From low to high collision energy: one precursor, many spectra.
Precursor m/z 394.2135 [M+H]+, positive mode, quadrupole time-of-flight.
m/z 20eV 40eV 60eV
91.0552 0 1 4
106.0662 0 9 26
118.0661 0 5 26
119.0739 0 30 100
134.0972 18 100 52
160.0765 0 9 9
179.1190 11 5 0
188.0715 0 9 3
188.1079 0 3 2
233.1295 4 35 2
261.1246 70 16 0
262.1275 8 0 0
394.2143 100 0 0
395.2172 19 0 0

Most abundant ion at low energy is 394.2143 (C23H28N3O3+); at high energy it is 119.0739 (C8H9N+).
Write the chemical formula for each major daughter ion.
261.1246 C14H17N2O3+; 233.1295 C13H17N2O2+; 179.1190 C10H15N2O+; 134.0972 C9H12N+; 119.0739 C8H9N+; 118.0661 C8H8N+; 106.0662 C7H8N+
Which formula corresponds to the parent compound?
C23H27N3O3
Putative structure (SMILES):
CCc1ccccc1N1CC(C(=O)Nc2ccc(CC(=O)N(C)C)cc2)CC1=O
